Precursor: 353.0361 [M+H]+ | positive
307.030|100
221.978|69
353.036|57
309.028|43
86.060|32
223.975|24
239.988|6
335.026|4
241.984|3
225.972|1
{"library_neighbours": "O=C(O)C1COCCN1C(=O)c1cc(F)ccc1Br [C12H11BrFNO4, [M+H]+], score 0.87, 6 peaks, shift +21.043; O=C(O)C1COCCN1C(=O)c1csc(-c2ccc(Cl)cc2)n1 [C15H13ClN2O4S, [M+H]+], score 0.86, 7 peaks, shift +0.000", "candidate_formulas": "C15H13ClN2O4S (+1.0 ppm), C8H12F3N2O8P (+1.4 ppm), C9H14F2O10S (+3.5 ppm), C11H11F2N2O7P (+4.6 ppm), C13H12ClF3N2O2S (+8.0 ppm); 151 CHNOPSFCl formulas within 10 ppm", "formula": "C15H13ClN2O4S", "groups": "carboxylic acid; amide; benzene ring; morpholine; thiazole; aryl chloride", "smiles": "O=C(O)C1COCCN1C(=O)c1csc(-c2cccc(Cl)c2)n1", "instrument": "Bruker timsTOF Pro 2", "collision_energy": "20 eV", "ccs": "178.9"}
